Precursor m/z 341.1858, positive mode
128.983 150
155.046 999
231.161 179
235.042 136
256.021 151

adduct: [M+H]+
neutral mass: 340.1787
candidate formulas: C20H24N2O3 (-0.5 ppm), C16H28F3O2P (+1.8 ppm), C15H30FO5P (-8.7 ppm); 42 CHNOPSFCl formulas within 10 ppm
formula: C20H24N2O3
smiles: CC(C)(O)C(=O)N1CCCC(NC(=O)c2ccc3ccccc3c2)C1
instrument: Bruker timsTOF Pro 2
collision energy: 40 eV
ccs: 265.1
